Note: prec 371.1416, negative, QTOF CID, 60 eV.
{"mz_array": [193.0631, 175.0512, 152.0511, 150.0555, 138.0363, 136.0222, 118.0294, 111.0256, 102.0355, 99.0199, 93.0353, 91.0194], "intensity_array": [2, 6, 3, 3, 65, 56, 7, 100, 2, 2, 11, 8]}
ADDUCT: [M-H]-
NEUTRAL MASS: 372.1485
PRECURSOR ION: C20H20FN2O4-
FRAGMENTS: 138.0363 C7H5FNO-, 136.0222 C7H3FNO-, 111.0256 C6H4FO-
FORMULA: C20H21FN2O4
RDBE: 11
GROUPS: amide, benzene ring, aryl fluoride
SMILES: CCOc1ccccc1C(=O)NCC(=O)NC1CCOc2c(F)cccc21
